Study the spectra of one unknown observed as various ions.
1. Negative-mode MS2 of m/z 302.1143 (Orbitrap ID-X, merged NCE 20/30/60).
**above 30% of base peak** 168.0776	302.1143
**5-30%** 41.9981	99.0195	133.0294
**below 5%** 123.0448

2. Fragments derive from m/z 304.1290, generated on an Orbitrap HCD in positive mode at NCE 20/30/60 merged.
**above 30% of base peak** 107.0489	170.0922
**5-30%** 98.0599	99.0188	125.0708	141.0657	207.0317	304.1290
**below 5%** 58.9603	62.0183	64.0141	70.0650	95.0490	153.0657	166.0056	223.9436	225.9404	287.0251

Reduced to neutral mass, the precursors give 303.1216 from 302.1143 as [M-H]-; 303.1217 from 304.1290 as [M+H]+.
Which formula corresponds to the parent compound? C15H17N3O4
Main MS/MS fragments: from the [M-H]- precursor, 168.0776 C7H10N3O2-, 133.0294 C8H5O2-, 123.0448 C7H7O2-, 99.0195 C3H3N2O2-, 41.9981 CNO-
Candidate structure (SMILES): O=C1NC(=O)C2(CCCN(C(=O)Cc3ccc(O)cc3)C2)N1
